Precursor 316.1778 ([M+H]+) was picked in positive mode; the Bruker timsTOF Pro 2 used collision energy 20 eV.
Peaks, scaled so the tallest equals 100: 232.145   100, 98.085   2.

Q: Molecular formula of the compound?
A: C16H21N5O2
Q: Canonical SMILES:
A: CCc1cccnc1C(=O)N1CCN(C)C(c2nc(C)no2)C1
